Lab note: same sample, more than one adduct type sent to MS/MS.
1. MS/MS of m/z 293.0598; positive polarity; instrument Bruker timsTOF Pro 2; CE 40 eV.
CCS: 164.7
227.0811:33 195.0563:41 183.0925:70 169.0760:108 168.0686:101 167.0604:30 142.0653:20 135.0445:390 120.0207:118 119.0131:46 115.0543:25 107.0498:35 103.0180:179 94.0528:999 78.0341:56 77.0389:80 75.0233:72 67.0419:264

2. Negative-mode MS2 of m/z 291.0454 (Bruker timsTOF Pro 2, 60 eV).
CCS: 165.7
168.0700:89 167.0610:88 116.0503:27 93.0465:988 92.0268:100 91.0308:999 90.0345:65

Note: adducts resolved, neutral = 292.0525 from 293.0598 as [M+H]+; 292.0527 from 291.0454 as [M-H]-.
Q: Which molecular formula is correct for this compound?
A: C13H12N2O4S
Q: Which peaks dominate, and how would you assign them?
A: from the [M+H]+ precursor, 135.0445 C8H7O2+, 120.0207 C7H4O2+, 103.0180 C7H3O+, 94.0528 C5H6N2+, 77.0389 C6H5+
Q: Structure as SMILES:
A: COC(=O)c1cccc(S(=O)(=O)Nc2ccccn2)c1
